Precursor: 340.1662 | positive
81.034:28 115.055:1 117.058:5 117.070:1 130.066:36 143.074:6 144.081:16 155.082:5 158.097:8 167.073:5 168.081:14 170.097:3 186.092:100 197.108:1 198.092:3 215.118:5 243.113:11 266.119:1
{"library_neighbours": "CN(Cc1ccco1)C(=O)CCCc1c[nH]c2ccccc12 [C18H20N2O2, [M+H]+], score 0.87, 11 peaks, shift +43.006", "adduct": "[M+H]+", "formula": "C19H21N3O3", "smiles": "O=C(CCCc1c[nH]c2ccccc12)NCC(=O)NCc1ccco1", "instrument": "Bruker timsTOF Pro 2", "collision_energy": "20/40/60 eV combined", "ccs": "251.4"}
